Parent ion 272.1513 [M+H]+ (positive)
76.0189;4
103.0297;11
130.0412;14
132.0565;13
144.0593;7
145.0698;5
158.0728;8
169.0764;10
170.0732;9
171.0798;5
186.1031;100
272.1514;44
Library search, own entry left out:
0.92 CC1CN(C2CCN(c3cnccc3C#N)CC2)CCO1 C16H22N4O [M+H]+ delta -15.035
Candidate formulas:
C11H18FN5O2 (-1.6 ppm), C14H17N5O (+2.6 ppm), C13H22ClN3O (-4.1 ppm), C10H23ClFN3O2 (-8.3 ppm); 14 CHNOPSFCl formulas within 10 ppm
What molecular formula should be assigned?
C14H17N5O
Major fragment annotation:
186.1031 C11H12N3+; 132.0565 C7H6N3+; 130.0412 C7H4N3+
Assigned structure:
C1C(N2CCNC2=O)CCCN1c1cnccc1C#N
Record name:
3-[3-(2-oxoimidazolidin-1-yl)piperidin-1-yl]pyridine-4-carbonitrile
Instrument:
Bruker timsTOF Pro 2
Collision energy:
stepped 20/40/60 eV
CCS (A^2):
160.6
